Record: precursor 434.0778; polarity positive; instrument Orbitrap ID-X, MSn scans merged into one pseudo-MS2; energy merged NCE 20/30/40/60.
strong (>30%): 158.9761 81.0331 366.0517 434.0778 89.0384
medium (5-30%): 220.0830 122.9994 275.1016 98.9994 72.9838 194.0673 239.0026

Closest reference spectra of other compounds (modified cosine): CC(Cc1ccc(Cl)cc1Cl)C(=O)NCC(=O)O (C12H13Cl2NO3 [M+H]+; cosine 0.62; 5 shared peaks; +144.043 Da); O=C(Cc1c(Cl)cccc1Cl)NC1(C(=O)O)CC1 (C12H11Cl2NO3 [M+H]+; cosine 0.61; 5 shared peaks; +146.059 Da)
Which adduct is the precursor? [M+H]+
Formula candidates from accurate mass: C19H17Cl2N5O3 (-0.7 ppm), C13H14F3N9OS2 (-2.2 ppm), C23H16NO6P (-2.3 ppm); 144 CHNOPSFCl formulas within 5 ppm
MolecularFormula: C19H17Cl2N5O3
Structure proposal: Cn1c(=O)c2c(nc(NCc3ccco3)n2Cc2ccc(Cl)cc2Cl)n(C)c1=O
